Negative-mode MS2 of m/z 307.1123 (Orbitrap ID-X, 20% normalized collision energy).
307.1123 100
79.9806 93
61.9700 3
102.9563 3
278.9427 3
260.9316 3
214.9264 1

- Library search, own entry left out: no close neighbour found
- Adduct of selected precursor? [M-H]-
- Candidate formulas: C15H20N2O3S (+0.4 ppm), C13H22FO5P (+2.2 ppm), C10H15F3N6O2 (-4.2 ppm); 20 CHNOPSFCl formulas within 5 ppm
- Proposed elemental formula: C15H20N2O3S
- Main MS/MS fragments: 79.9806 H2NO2S-, 61.9700 NOS-
- Anyone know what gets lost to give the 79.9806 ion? C15H17NO
- Report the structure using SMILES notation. Cc1cccc(C2(C(=O)N3CCC(S(N)(=O)=O)C3)CC2)c1
